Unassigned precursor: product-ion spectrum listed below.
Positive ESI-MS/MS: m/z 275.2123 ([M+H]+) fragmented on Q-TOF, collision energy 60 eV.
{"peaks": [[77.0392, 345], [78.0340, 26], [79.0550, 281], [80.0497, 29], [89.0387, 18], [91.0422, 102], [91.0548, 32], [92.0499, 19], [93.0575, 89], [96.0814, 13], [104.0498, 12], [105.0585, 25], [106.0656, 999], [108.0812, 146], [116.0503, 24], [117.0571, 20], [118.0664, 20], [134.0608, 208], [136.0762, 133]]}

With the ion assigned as [M+H]+, the free molecule has mass 275.2123 - 1.0073 = 274.2050.
There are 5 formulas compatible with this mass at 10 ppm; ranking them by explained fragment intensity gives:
C17H26N2O +1.9 ppm, 99%
C10H23FN8 +7.5 ppm, 27%
C14H27FN2O2 -2.3 ppm, 2%
Unlike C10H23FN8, C17H26N2O can explain m/z 134.0608, namely as C8H8NO+.
Formula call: C17H26N2O | +1.9 ppm | RDBE 6
Sub-formulas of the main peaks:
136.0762 C8H10NO+, loss of C9H17N
134.0608 C8H8NO+, loss of C9H19N
108.0812 C7H10N+, loss of C10H17NO
106.0656 C7H8N+, loss of C10H19NO
91.0422 C6H5N+, loss of C11H22NO
79.0550 C6H7+, loss of C11H20N2O
77.0392 C6H5+, loss of C11H22N2O
Structural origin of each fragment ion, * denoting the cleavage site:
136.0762 *C(=O)c1ccc(C)nc1C
134.0608 *C(=O)c1ccc(C)nc1C
108.0812 *c1ccc(C)nc1C
106.0656 *c1ccc(C)nc1C
The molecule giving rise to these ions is CCC1(CC)CCCN(C(=O)c2ccc(C)nc2C)C1 (C17H26N2O).
